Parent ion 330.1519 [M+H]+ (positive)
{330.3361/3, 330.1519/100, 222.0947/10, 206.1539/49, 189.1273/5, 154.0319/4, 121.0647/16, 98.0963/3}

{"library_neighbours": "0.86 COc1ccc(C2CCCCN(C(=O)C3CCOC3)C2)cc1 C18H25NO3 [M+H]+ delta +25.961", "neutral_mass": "329.1449", "candidate_formulas": "C19H23NO2S (-1.0 ppm), C13H22F3NO5 (-1.2 ppm), C17H17F2N5 (-1.8 ppm), C14H26F3NS2 (-3.8 ppm); 20 CHNOPSFCl formulas within 5 ppm", "formula": "C19H23NO2S", "precursor_ion": "C19H24NO2S+", "groups": "amide, methoxy, benzene ring, thiophene", "smiles": "C1CCCC(c2ccc(OC)cc2)CN1C(=O)Cc1ccsc1", "instrument": "Orbitrap ID-X", "collision_energy": "20% (normalized)"}
